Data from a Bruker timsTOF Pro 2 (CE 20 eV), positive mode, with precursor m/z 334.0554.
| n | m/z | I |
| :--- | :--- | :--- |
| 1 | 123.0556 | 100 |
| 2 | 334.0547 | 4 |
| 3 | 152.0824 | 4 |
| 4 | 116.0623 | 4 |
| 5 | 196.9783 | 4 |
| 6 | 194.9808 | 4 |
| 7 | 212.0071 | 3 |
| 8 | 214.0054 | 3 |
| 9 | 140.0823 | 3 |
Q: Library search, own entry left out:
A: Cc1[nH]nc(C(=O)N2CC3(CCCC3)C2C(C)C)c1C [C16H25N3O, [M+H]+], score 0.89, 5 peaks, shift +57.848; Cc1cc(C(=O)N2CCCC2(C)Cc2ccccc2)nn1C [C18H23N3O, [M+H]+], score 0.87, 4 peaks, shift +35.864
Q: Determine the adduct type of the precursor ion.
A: [M+H]+
Q: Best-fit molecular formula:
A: C15H16BrN3O
Q: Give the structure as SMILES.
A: N(C(=O)c1cc(CC)n[nH]1)C1CC1c1cccc(Br)c1
